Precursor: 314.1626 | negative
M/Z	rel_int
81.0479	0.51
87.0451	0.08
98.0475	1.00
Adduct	[M-H]-
Formula	C16H21N5O2
Smiles	c1(CNC(c2ccccc2)C(C)(C)C(=O)O)nnnn1C1CC1
Name	3-{[(1-cyclopropyl-1H-1,2,3,4-tetrazol-5-yl)methyl]amino}-2,2-dimethyl-3-phenylpropanoic acid
Instrument	Bruker timsTOF Pro 2
Collision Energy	60 eV
Ccs	175.3
